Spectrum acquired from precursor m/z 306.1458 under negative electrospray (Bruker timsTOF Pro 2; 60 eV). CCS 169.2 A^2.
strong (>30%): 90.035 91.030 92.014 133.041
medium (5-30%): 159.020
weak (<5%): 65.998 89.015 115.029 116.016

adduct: [M-H]-
candidate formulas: C15H21N3O4 (-0.4 ppm), C10H21F4N3O3 (+3.8 ppm), C16H22FN3S (+4.0 ppm); 22 CHNOPSFCl formulas within 10 ppm
formula: C15H21N3O4
groups: ester, alcohol, methoxy, urea, pyridine
smiles: COC(=O)Cc1cccc(NC(=O)NCCC2(O)CCC2)n1
